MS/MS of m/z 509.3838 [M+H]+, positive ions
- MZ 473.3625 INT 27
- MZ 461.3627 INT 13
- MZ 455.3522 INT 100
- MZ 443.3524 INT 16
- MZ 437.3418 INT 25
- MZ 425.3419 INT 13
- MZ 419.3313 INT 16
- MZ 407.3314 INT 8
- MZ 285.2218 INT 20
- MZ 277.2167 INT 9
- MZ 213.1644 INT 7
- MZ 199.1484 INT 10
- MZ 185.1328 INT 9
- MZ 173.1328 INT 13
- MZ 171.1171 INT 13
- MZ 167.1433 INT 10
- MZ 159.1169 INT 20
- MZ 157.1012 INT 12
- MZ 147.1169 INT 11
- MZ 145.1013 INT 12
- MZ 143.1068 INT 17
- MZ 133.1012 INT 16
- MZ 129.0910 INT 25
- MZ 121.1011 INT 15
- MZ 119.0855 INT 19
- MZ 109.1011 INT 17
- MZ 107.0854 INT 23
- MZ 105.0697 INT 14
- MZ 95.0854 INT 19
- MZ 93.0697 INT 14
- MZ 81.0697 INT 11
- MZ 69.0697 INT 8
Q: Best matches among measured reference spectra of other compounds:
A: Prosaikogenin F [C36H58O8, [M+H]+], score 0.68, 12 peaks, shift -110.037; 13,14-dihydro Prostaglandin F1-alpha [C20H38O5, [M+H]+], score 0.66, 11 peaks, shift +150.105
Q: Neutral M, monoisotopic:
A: 508.3764
Q: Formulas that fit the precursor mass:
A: C30H52O6 (+0.3 ppm), C26H49ClN8 (-0.7 ppm), C29H47F3N4 (+2.4 ppm); 27 CHNOPSFCl formulas within 5 ppm
Q: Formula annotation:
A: C30H52O6
Q: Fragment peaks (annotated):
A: 473.3625 C30H49O4+, 455.3522 C30H47O3+, 437.3418 C30H45O2+, 129.0910 C7H13O2+, 107.0854 C8H11+
Q: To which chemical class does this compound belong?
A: Lipids and lipid-like molecules > Prenol lipids > Triterpenoids
Q: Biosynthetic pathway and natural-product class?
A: Terpenoids; Triterpenoids
Q: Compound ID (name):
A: Fasciculol C
Q: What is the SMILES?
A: CC(C)(O)C(O)CCC(CO)C1CCC2(C)C3=C(CC(O)C12C)C1(C)CC(O)C(O)C(C)(C)C1CC3
Q: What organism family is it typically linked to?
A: Strophariaceae
Q: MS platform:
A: Orbitrap ID-X
Q: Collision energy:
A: merged NCE 15/20/60
